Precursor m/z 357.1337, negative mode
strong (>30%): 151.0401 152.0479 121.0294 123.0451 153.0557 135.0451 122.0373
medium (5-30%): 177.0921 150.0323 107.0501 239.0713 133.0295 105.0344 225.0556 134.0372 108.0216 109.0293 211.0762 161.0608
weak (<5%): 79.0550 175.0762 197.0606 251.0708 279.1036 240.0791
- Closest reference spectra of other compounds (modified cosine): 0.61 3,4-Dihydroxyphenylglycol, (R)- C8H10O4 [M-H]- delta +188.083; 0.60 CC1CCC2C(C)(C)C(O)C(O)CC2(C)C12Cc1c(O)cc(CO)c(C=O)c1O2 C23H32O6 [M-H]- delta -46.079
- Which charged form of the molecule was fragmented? [M-H]-
- Anyone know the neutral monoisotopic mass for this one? 358.1416
- Deduce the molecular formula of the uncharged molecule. C20H22O6
- Biosynthetic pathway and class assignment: Polyketides > Diphenyl ethers (DPEs)
- Structural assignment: CC(C)=CCc1ccc(Oc2c(O)cc(C)cc2CO)c(C(=O)O)c1O
- Any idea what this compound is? 2-Hydroxy-6-[2-hydroxy-6-(hydroxymethyl)-4-methyl-phenoxy]-3-(3-methylbut-2-enyl)benzoic acid
- Source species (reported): Trichoderma harzianum, Talaromyces pinophilus
- Which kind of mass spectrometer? Orbitrap ID-X
- CE: NCE 60
